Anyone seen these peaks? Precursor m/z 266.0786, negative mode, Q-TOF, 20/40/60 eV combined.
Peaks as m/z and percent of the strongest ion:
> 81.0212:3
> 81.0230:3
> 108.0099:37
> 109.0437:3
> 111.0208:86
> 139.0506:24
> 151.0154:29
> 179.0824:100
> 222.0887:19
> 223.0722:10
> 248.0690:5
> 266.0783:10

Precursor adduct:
[M-H]-
Composition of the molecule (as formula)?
C11H13N3O5
Best-matching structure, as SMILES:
O=C(O)CN(C(=O)Cn1ccc(=O)[nH]c1=O)C1CC1
Identity:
2-[N-cyclopropyl-2-(2,4-dioxo-1,2,3,4-tetrahydropyrimidin-1-yl)acetamido]acetic acid
